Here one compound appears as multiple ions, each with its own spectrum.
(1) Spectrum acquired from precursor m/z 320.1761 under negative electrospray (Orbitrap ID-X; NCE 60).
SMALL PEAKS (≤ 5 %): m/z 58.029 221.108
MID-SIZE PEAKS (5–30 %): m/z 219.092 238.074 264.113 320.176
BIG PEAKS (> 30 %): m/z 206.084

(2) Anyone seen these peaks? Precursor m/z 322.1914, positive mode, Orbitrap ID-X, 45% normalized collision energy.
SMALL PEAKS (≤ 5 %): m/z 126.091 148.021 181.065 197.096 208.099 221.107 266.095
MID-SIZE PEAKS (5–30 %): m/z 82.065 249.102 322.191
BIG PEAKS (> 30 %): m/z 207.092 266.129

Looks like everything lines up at 321.1834 from 320.1761 as [M-H]-; 321.1841 from 322.1914 as [M+H]+ neutral.
Formula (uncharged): C20H23N3O. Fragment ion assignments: from the [M+H]+ precursor, 266.129 C16H16N3O+, 249.102 C16H13N2O+, 208.099 C14H12N2+, 207.092 C14H11N2+, 82.065 C5H8N+. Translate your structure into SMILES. CC(C)(C)NC(=O)CCc1ccc2nc(-c3ccccc3)[nH]c2c1.
